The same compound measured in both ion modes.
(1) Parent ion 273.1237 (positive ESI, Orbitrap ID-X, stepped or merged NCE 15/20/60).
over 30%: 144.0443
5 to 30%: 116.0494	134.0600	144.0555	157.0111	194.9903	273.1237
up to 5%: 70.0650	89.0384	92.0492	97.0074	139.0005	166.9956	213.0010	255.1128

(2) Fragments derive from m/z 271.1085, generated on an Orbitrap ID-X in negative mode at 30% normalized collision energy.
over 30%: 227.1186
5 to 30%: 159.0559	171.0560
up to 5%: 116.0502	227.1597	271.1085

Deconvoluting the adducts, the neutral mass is 272.1164 from 273.1237 as [M+H]+; 272.1158 from 271.1085 as [M-H]-.
- MolecularFormula: C15H16N2O3
- Major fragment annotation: from the [M-H]- precursor, 227.1186 C14H15N2O-; 171.0560 C10H7N2O-; 159.0559 C9H7N2O-; 116.0502 C8H6N-
- Predicted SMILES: O=C(O)CC1CCCN1C(=O)c1ccc2cc[nH]c2c1
